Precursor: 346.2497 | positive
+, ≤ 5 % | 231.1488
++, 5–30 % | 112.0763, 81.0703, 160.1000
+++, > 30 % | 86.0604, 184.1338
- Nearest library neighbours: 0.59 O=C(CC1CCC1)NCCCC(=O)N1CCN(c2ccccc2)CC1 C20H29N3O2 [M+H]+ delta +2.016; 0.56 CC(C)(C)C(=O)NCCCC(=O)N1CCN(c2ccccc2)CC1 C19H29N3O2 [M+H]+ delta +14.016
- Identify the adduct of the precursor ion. [M+H]+
- Which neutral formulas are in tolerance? C20H31N3O2 (+2.3 ppm), C19H36ClNO2 (-3.0 ppm), C18H30F3N3 (+9.4 ppm); 14 CHNOPSFCl formulas within 10 ppm
- Molecular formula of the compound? C20H31N3O2
- SMILES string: O=C(CCCN1CCN(c2ccccc2)CC1)NC1CCC(O)CC1
- MS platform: Bruker timsTOF Pro 2
- CE: 40 eV
- Collision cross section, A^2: 196.1
